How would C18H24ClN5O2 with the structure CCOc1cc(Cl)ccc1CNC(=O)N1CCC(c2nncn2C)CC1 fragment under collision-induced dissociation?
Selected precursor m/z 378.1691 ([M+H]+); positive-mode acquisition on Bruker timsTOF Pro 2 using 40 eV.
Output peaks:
[169.042, 999] <C9H10ClO+>,
[193.109, 501] <C9H13N4O+>,
[141.010, 425] <C7H6ClO+>,
[125.016, 337] <C7H6Cl+>,
[141.047, 208] <C8H10Cl+>,
[105.070, 199] <C8H9+>,
[134.073, 127],
[150.103, 119] <C8H12N3+>
CCS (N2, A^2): 180.7
